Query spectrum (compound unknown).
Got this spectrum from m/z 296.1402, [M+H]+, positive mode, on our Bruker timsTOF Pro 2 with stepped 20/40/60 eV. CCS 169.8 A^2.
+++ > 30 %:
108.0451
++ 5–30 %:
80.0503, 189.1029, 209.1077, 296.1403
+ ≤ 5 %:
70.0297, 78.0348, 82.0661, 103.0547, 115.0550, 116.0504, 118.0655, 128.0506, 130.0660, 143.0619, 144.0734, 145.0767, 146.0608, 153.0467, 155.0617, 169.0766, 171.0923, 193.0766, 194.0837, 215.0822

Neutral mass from [M+H]+: 296.1402 - 1.0073 = 295.1329 Da.
22 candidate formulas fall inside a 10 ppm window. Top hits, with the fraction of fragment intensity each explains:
C8H19FN7O2P +2.5 ppm, 94%
C17H17N3O2 +2.9 ppm, 99%
C10H14FN9O +8.1 ppm, 99%
Coverage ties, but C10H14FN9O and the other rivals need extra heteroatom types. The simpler C17H17N3O2 is right (+2.9 ppm; RDBE 11).
Formulas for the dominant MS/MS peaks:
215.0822 C12H11N2O2+, loss of C5H7N
209.1077 C14H13N2+, loss of C3H5NO2
189.1029 C11H13N2O+, loss of C6H5NO
171.0923 C11H11N2+, loss of C6H7NO2
116.0504 C8H6N+, loss of C9H12N2O2
108.0451 C6H6NO+, loss of C11H12N2O
80.0503 C5H6N+, loss of C12H12N2O2
Substructure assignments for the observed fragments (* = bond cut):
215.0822 *C(=O)N1CCOC(c2cccc(C#N)c2)C1
189.1029 *N1CCOC(c2cccc(C#N)c2)C1
116.0504 *C(*)c1cccc(C#N)c1
108.0451 *C(=O)c1[nH]ccc1C
Output: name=3-[4-(3-methyl-1H-pyrrole-2-carbonyl)morpholin-2-yl]benzonitrile; formula=C17H17N3O2; smiles=c1(C)cc[nH]c1C(=O)N1CCOC(c2cccc(C#N)c2)C1
Note: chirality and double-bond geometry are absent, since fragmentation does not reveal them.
